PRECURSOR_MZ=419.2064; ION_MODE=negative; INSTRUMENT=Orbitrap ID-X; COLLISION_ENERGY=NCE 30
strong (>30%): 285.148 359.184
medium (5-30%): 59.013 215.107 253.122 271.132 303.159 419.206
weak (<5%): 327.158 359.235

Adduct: [M-H]-
Candidate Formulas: C16H29FN6O6 (+1.0 ppm), C13H34Cl2N8O3 (+1.4 ppm), C24H31ClF2N2 (-1.7 ppm), C23H32O7 (-2.7 ppm); 53 CHNOPSFCl formulas within 5 ppm
Formula: C23H32O7
Fragments: 359.184 C21H27O5-, 285.148 C18H21O3-, 271.132 C17H19O3-, 253.122 C17H17O2-, 59.013 C2H3O2-
Name: Methyl 6-(acetyloxy)-1,7,11-trihydroxyabieta-8(14),9(11),12-trien-18-oate
Smiles: COC(=O)C1(C)CCC(O)C2(C)c3c(O)cc(C(C)C)cc3C(O)C(OC(C)=O)C12
